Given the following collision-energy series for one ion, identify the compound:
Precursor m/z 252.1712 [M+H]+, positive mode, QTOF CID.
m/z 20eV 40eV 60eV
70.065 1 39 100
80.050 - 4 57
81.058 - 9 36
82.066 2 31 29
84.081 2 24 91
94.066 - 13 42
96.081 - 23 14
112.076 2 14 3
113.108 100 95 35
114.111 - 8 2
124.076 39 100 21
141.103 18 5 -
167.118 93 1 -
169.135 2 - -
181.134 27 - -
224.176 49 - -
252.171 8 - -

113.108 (C6H13N2+) dominates at low energy and 70.065 (C4H8N+) at high energy.
1. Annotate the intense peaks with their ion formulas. 224.176 C12H22N3O+, 181.134 C10H17N2O+, 167.118 C9H15N2O+, 141.103 C7H13N2O+, 124.076 C7H10NO+, 113.108 C6H13N2+, 112.076 C6H10NO+, 96.081 C6H10N+
2. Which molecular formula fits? C13H21N3O2
3. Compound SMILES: c1(C(C)C)cnc(CN2CCCNC(=O)C2C)o1
